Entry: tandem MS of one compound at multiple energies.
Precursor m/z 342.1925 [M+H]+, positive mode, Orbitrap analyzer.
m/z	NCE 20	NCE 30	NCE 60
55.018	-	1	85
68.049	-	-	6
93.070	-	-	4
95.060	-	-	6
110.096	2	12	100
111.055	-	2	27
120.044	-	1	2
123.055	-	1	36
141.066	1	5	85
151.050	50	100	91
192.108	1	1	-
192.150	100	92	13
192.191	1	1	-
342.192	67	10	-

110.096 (C7H12N+) becomes the base peak at high energy, while 192.150 (C11H18N3+) holds that role at low energy.
fragments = 192.150 C11H18N3+, 151.050 C7H7N2O2+, 123.055 C6H7N2O+, 111.055 C5H7N2O+, 110.096 C7H12N+
formula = C18H23N5O2
smiles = Cc1cnn(C2CC3CCC(C2)N3C(=O)Cn2cnc(C)cc2=O)c1
